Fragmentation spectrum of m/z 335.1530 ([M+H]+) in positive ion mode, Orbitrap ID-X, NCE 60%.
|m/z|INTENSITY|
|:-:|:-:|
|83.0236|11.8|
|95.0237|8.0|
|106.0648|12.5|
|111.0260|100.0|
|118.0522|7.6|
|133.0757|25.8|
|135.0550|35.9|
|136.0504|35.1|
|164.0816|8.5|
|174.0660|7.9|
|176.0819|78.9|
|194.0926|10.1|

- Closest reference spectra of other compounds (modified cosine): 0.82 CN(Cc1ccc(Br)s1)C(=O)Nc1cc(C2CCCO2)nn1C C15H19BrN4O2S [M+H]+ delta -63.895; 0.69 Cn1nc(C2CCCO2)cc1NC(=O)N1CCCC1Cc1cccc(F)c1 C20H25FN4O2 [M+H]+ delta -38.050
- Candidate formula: C16H22N4O2S
- Identify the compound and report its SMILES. Cc1ccc(CN(C)C(=O)Nc2cc(C3CCCO3)nn2C)s1
